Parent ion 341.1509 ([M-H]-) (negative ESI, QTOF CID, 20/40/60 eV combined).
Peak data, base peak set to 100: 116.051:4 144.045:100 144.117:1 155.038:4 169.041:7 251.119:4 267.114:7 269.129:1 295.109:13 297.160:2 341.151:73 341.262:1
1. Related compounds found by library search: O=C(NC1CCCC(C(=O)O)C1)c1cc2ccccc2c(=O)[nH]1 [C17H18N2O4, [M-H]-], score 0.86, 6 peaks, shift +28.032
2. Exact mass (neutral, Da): 342.1580
3. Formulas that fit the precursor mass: C19H22N2O4 (+0.6 ppm), C11H26N4O6S (+2.5 ppm), C9H24Cl2N10 (+5.6 ppm), C19H23ClN4 (-8.6 ppm); 58 CHNOPSFCl formulas within 10 ppm
4. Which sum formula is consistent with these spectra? C19H22N2O4
5. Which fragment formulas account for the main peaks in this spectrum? 295.109 C17H15N2O3-, 267.114 C16H15N2O2-, 169.041 C10H5N2O-, 144.045 C9H6NO-, 116.051 C8H6N-
6. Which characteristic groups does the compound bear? ester; amide; benzene ring; pyridine
7. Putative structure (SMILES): CCOC(=O)C1(NC(=O)c2cc3ccccc3c(=O)[nH]2)CCCCC1
